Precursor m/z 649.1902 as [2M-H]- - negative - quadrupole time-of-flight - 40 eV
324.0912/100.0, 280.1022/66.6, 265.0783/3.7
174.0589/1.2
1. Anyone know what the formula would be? C15H19NO5S
2. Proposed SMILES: COc1cc(C(=O)O)ccc1S(=O)(=O)NC1CCCC2CC21
